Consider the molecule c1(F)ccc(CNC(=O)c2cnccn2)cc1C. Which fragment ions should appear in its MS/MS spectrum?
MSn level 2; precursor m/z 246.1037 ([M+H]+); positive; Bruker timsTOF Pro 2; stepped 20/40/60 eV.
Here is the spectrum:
m/z: 77.039, 81.045, 97.044, 103.053, 109.041, 111.061, 123.061, 138.072, 246.104
I: 0.232, 1.000, 0.048, 0.144, 0.237, 0.142, 0.592, 0.995, 0.729
assignment: C6H5+, C4H5N2+, C6H6F+, C8H7+, C5H5N2O+, C7H8F+, C8H8F+, C8H9FN+, C13H13FN3O+
